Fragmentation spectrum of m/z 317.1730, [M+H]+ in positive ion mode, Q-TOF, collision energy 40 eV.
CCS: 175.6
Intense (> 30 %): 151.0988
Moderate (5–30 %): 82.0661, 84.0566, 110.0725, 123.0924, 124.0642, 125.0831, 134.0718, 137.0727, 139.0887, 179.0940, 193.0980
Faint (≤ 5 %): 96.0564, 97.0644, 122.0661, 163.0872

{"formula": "C15H20N6O2", "fragments": "193.0980 C10H13N2O2+, 179.0940 C8H11N4O+, 151.0988 C7H11N4+, 139.0887 C7H11N2O+, 137.0727 C7H9N2O+, 125.0831 C5H9N4+, 110.0725 C5H8N3+, 84.0566 C3H6N3+", "smiles": "COc1ccc(N(C)C(=O)C2Cn3c(C)nnc3CN2C)cn1", "name": "N-(6-methoxypyridin-3-yl)-N,3,7-trimethyl-5H,6H,7H,8H-[1,2,4]triazolo[4,3-a]pyrazine-6-carboxamide"}
